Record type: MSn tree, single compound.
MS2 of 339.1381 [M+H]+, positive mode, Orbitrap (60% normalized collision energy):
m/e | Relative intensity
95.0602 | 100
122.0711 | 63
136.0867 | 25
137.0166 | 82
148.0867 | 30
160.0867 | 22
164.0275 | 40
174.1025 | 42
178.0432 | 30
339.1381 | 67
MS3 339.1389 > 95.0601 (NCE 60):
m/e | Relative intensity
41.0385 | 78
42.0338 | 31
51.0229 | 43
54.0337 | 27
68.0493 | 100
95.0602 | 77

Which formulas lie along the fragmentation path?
C17H19N6S+ -(C12H12N4S)-> C5H7N2+
Formula: C17H18N6S
Enter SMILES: Cc1cncnc1N1CC2CN(c3nc4cnccc4s3)CC2C1
